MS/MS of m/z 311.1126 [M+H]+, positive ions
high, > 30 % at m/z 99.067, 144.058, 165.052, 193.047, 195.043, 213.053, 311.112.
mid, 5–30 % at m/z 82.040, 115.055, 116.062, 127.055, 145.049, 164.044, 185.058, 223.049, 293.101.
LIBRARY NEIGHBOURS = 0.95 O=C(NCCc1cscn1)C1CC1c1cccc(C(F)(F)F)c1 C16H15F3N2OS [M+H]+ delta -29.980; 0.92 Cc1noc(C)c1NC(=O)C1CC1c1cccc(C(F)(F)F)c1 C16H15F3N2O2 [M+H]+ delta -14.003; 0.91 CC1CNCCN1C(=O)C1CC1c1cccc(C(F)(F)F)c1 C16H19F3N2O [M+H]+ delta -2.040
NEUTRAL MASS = 310.1041
CANDIDATE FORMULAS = C11H15ClN8O (-1.3 ppm), C9H19FN6OS2 (+2.4 ppm), C14H13F3N4O (+3.8 ppm), C9H20ClN6O2P (-6.7 ppm); 47 CHNOPSFCl formulas within 10 ppm
FORMULA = C14H13F3N4O
NEUTRAL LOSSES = H2O (water) to 293.101
SMILES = O=C(NCc1nnc[nH]1)C1CC1c1cccc(C(F)(F)F)c1
INSTRUMENT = Bruker timsTOF Pro 2
COLLISION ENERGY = 20/40/60 eV combined
